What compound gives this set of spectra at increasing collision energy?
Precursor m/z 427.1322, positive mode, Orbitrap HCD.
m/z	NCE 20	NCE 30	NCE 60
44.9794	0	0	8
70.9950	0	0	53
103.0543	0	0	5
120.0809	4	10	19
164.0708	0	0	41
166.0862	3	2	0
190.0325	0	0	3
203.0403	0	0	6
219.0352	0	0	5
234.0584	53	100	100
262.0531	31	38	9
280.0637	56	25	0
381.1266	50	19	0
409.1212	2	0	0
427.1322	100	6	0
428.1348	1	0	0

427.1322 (C22H23N2O5S+) rules the low-energy spectrum, and 234.0584 (C12H12NO2S+) rules the high-energy one.
Adduct	[M+H]+
Fragments	381.1266 C21H21N2O3S+; 262.0531 C13H12NO3S+; 234.0584 C12H12NO2S+; 164.0708 C9H10NO2+; 120.0809 C8H10N+
Formula	C22H22N2O5S
Smiles	C(c1ccccc1)C(NC(=O)Cc1csc(-c2cccc(OC)c2OC)n1)C(=O)O
